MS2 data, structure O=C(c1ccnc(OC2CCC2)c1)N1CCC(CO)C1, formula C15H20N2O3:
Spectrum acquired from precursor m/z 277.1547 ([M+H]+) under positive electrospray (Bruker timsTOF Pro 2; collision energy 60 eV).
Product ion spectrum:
94.0295 (100, C5H4NO+), 96.0453 (73, C5H6NO+), 95.0373 (69, C5H5NO+), 122.0238 (67, C6H4NO2+), 78.0345 (60, C5H4N+), 66.0348 (41, C4H4N+), 124.0391 (18, C6H6NO2+), 128.0711 (17, C6H10NO2+), 67.0189 (16, C4H3O+), 106.0293 (16, C6H4NO+), 92.0503 (15, C6H6N+), 137.0698 (14, C7H9N2O+), 119.0619 (11, C7H7N2+), 82.0656 (11, C5H8N+), 76.0192 (10, C5H2N+), 80.0497 (10, C5H6N+), 68.0508 (9, C4H6N+), 84.0818 (7, C5H10N+), 110.0609 (7, C6H8NO+), 77.0269 (6, C5H3N+)
Collision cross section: 170.2
